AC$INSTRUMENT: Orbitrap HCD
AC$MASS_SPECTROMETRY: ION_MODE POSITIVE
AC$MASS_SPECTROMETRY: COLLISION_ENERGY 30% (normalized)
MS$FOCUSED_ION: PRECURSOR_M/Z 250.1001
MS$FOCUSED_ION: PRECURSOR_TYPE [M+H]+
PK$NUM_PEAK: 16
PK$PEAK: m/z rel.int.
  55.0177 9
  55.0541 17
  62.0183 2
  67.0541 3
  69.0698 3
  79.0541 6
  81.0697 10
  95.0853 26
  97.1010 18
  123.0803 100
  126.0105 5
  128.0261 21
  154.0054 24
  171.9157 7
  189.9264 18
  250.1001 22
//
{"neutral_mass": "249.0920", "candidate_formulas": "C10H17FNO3P (-0.7 ppm), C9H13F2N3O3 (+1.3 ppm), C14H16ClNO (+3.1 ppm), C13H16NO2P (+3.8 ppm); 8 CHNOPSFCl formulas within 5 ppm", "formula": "C14H16ClNO", "fragments": "154.0054 C7H5ClNO+, 128.0261 C6H7ClN+, 123.0803 C8H11O+, 97.1010 C7H13+, 95.0853 C7H11+", "rdbe": "7"}
